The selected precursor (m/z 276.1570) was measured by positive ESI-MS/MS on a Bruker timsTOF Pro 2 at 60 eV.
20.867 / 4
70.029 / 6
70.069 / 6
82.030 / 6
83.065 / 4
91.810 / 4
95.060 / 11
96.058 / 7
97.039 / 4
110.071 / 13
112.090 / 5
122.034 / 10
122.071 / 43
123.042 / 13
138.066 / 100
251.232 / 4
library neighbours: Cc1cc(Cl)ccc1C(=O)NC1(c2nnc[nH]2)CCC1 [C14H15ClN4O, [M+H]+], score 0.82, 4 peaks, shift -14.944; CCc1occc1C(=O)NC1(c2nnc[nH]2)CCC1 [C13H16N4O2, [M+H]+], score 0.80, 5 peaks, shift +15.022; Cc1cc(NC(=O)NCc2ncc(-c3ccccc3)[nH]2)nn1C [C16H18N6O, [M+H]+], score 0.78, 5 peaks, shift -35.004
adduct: [M+H]+
formula: C12H17N7O
smiles: Cc1cc(NC(=O)NC2CCCn3ncnc32)n(C)n1
